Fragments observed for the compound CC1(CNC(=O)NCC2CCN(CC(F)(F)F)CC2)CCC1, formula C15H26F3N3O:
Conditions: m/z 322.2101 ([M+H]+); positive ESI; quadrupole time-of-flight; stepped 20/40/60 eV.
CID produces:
100.1129   12 <C6H14N+>
110.0219   5 <C3H3F3N+>
112.0377   7 <C3H5F3N+>
126.0535   13 <C4H7F3N+>
138.0535   6 <C5H7F3N+>
180.1002   100 <C8H13F3N+>
223.1058   87 <C9H14F3N2O+>
322.2105   13 <C15H27F3N3O+>
Collision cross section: 173.7
